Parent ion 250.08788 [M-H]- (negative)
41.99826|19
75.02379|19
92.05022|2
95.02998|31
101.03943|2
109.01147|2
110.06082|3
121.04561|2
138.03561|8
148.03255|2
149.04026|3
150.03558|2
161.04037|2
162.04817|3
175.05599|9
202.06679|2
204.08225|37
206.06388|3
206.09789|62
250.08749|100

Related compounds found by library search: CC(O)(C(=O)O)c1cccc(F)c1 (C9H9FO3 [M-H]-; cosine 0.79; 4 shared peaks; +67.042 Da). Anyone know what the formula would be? C13H14FNO3. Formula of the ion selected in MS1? C13H13FNO3-. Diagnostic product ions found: 41.99826 = cyanate. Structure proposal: O=C(O)C1CCN(C(=O)c2ccc(F)cc2)CC1. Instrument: Orbitrap ID-X, MSn scans merged into one pseudo-MS2. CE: merged NCE 20/30/40/60.
